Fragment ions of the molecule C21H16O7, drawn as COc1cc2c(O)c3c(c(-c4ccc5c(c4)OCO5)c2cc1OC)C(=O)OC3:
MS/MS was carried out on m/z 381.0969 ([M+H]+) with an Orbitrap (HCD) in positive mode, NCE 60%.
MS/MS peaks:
205.064[10]  206.073[18]  233.060[21]  234.067[49]  235.075[16]  248.083[13](C17H12O2+)  249.091[29](C17H13O2+)  262.062[31](C17H10O3+)  263.070[25](C17H11O3+)  264.078[10](C17H12O3+)  276.078[9](C18H12O3+)  277.086[100](C18H13O3+)  279.102[12](C18H15O3+)  291.065[21](C18H11O4+)  305.081[47](C19H13O4+)  333.076[15](C20H13O5+)
